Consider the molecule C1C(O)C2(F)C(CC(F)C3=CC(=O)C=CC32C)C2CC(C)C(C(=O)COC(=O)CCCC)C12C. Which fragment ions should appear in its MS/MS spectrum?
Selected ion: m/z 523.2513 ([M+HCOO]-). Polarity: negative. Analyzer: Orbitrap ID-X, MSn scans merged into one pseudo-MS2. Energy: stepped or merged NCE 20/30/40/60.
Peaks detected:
{44.998, 100}
{101.060, 42}
{119.050, 3}
{121.065, 10}
{133.065, 3}
{171.045, 2}
{255.138, 3}
{335.164, 2}
{353.174, 17}
{359.165, 5}
{373.181, 31}
{393.187, 6}
{457.238, 24}
{477.244, 3}
{523.249, 8}
